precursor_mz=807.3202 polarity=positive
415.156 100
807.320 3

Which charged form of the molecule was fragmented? [2M+Na]+. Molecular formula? C22H21FN4O2. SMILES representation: Cc1cc(C(=O)NC(C)c2ccc3c(c2)CCC(=O)N3)nn1-c1ccc(F)cc1. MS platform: Bruker timsTOF Pro 2. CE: 20/40/60 eV combined. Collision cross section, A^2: 285.1.
